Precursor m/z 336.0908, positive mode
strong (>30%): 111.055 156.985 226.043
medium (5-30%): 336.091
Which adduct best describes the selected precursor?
[M+H]+
Empirical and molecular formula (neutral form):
C16H15ClFN3O2
Resolved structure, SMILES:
c1(C(=O)N2CCC(Oc3ccnc(C)n3)C2)c(F)cccc1Cl
Which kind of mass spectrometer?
Orbitrap ID-X
Which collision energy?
20% (normalized)
